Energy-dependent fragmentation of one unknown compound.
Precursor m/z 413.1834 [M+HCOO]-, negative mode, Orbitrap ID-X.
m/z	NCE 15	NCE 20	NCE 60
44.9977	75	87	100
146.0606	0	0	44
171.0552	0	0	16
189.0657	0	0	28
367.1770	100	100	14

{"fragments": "367.1770 C20H23N4O3-, 146.0606 C9H8NO-", "formula": "C20H24N4O3", "smiles": "CCn1ccnc1C1OCCCC1NC(=O)c1ccc2c(c1)CCC(=O)N2"}
